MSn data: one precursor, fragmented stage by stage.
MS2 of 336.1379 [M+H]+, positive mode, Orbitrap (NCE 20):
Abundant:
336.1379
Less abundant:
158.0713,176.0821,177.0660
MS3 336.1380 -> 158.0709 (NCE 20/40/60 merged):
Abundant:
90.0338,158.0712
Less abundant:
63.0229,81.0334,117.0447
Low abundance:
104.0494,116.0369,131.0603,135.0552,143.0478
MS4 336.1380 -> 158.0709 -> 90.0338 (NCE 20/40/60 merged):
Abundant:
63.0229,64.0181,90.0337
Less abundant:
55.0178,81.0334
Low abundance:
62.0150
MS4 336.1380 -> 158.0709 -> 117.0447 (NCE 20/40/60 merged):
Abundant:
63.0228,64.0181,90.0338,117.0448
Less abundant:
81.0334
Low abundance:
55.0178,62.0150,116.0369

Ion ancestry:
C16H22N3O3S+ -(C7H14O3S)-> C9H8N3+ -(C2H3N)-> C7H5N2+
- Identify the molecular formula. C16H21N3O3S
- Can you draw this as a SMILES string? Cn1cnc2cc(C(=O)NS(=O)(=O)CC3CCCCC3)ccc21
